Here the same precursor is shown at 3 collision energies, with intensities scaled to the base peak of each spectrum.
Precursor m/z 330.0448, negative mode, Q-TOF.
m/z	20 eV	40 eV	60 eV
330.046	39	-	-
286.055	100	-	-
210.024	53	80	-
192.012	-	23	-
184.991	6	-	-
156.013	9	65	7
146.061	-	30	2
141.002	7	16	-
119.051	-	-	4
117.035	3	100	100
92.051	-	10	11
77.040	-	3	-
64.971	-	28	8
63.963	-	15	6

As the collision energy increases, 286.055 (C15H12NO3S-) gives way to 117.035 (C8H5O-) as the dominant ion.
Adduct: [M-H]-
Fragments: 286.055 C15H12NO3S-; 210.024 C9H8NO3S-; 192.012 C9H6NO2S-; 156.013 C6H6NO2S-; 146.061 C9H8NO-; 141.002 C6H5O2S-; 117.035 C8H5O-; 64.971 HO2S-
Formula: C16H13NO5S
Smiles: O=C(O)c1cccc(S(=O)(=O)NCc2cc3ccccc3o2)c1
